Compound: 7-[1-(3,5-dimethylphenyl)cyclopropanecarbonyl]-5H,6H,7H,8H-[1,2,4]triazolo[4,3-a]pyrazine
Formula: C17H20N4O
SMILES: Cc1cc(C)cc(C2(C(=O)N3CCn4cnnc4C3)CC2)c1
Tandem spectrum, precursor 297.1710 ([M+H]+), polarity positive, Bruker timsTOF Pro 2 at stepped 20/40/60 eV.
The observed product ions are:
strong (>30%): 145.1019 297.1716
medium (5-30%): 105.0703 115.0546 117.0704 128.0625 129.0704 130.0781
weak (<5%): 91.0544 123.0670 127.0547 143.0860
